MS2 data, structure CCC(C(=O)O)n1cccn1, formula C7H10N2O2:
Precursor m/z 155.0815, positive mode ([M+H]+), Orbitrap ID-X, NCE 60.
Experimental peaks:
ms2 <- data.frame(m_z = c(41.0384, 42.0337, 43.0177, 45.0333, 54.0336, 55.0540, 65.0383, 67.0413, 69.0444, 80.0491, 81.0444, 82.0648, 99.0549, 109.0757),
  y = c(32, 16, 10, 24, 4, 2, 2, 8, 100, 3, 86, 7, 8, 18),
  assignment = c("C3H5+", NA, "C2H3O+", "C2H5O+", NA, "C4H7+", NA, NA, "C3H5N2+", "C5H6N+", "C4H5N2+", NA, "C4H7N2O+", "C6H9N2+"))
